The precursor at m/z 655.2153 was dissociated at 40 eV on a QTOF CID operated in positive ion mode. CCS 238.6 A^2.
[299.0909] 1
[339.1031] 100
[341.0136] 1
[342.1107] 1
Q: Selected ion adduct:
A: [2M+Na]+
Q: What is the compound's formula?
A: C16H14F2N4O
